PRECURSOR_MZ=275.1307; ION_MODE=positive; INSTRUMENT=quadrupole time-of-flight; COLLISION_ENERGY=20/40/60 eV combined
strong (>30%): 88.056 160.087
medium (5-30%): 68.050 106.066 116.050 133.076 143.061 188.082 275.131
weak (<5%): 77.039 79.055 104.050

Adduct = [M+H]+
Formula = C14H15FN4O
Smiles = O=C(Nc1cnn(-c2ccccc2)c1)C1CC(F)CN1
